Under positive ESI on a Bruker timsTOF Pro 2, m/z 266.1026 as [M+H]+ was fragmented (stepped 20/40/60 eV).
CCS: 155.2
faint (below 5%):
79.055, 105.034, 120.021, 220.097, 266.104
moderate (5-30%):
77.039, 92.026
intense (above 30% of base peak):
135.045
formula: C13H15NO5
smiles: COc1ccccc1C(=O)NC1CCOC1C(=O)O
